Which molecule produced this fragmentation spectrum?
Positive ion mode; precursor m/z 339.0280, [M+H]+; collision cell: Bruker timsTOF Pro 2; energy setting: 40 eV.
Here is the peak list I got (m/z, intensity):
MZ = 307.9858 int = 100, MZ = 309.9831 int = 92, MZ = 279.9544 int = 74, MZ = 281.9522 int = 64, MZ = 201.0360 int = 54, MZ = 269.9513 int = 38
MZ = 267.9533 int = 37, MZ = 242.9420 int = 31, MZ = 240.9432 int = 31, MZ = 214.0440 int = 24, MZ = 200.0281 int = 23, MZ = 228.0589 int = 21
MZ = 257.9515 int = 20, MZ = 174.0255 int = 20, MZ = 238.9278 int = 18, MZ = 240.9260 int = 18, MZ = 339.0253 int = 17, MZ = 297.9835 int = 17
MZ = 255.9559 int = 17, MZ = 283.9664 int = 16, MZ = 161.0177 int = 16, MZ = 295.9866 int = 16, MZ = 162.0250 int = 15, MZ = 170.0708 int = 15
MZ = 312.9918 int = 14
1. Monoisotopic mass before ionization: 338.0201
2. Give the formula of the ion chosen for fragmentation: C13H16BrN4S+
3. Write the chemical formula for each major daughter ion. 307.9858 C12H11BrN3S+; 279.9544 C10H7BrN3S+; 201.0360 C10H7N3S+
4. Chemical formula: C13H15BrN4S
5. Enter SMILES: CNC1CCN(c2ccc(-c3ccc(Br)s3)nn2)C1
